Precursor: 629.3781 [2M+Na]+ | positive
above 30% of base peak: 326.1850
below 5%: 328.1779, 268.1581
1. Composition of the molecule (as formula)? C17H25N3O2
2. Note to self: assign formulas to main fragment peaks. 326.1850 C17H25N3NaO2+
3. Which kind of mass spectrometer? Bruker timsTOF Pro 2
4. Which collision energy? 20 eV
5. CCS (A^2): 248.8
